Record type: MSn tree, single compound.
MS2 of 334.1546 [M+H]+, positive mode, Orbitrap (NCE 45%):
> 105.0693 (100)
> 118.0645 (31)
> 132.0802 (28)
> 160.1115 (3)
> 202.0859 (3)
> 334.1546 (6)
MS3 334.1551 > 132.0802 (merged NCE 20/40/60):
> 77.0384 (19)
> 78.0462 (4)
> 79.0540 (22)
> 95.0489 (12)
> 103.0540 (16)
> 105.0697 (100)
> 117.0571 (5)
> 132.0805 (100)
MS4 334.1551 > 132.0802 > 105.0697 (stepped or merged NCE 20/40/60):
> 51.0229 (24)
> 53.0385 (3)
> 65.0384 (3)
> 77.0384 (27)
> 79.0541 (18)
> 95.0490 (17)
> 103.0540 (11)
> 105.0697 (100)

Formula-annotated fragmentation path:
C20H20N3O2+ -(C11H10N2O2)-> C9H10N+ -(CHN)-> C8H9+
Q: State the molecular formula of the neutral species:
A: C20H19N3O2
Q: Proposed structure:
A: COc1c(C#N)cc(C#N)cc1OCCCN1Cc2ccccc2C1
